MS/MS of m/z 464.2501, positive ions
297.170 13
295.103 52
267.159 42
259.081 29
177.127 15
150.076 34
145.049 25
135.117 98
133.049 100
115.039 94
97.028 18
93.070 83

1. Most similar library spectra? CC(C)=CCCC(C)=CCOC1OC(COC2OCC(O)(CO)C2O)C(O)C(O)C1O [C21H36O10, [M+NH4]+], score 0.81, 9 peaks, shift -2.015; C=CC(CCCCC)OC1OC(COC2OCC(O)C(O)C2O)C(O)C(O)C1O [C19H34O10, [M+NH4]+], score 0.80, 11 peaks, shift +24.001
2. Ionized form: [M+NH4]+
3. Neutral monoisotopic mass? 446.2152
4. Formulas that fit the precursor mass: C13H32FN8O6P (-0.8 ppm), C17H39ClN4O3S2 (+2.4 ppm), C21H34O10 (+2.4 ppm), C15H27F5N8O2 (-3.2 ppm); 72 CHNOPSFCl formulas within 5 ppm
5. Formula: C21H34O10
6. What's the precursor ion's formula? C21H38NO10+
7. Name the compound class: Prenol lipids / Terpene glycosides
8. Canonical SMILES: CC1(C)C2CC=C(COC3OC(COC4OCC(O)(CO)C4O)C(O)C(O)C3O)C1C2
9. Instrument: Orbitrap ID-X
10. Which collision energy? 15% (normalized)
